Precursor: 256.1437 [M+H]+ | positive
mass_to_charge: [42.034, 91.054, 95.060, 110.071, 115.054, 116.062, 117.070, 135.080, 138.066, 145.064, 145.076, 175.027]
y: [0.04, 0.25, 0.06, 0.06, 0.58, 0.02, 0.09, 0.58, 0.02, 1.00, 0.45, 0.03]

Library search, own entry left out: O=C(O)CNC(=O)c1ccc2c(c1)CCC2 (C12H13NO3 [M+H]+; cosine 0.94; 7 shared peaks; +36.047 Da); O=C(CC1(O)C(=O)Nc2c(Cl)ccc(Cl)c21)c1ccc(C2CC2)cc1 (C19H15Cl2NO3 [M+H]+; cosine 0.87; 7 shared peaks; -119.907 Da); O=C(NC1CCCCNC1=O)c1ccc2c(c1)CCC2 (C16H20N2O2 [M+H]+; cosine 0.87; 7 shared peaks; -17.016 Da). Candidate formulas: C15H17N3O (-2.9 ppm), C8H14FN9 (+3.2 ppm), C7H19ClFN7 (-4.0 ppm); 5 CHNOPSFCl formulas within 5 ppm. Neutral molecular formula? C15H17N3O. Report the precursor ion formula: C15H18N3O+. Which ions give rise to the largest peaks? 145.064 C10H9O+; 117.070 C9H9+; 115.054 C9H7+; 110.071 C5H8N3+; 95.060 C5H7N2+; 91.054 C7H7+. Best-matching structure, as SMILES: Cc1n[nH]c(C)c1NC(=O)c1ccc2c(c1)CCC2. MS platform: Orbitrap ID-X. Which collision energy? NCE 60%.
